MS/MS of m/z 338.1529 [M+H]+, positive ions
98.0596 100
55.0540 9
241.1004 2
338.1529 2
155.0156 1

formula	C16H23N3O3S
fragments	98.0596 C5H8NO+, 55.0540 C4H7+
smiles	N1(C(=O)N2CCN(S(=O)(=O)c3ccc(C)cc3)CC2)CCCC1
instrument	Orbitrap ID-X
collision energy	30% (normalized)
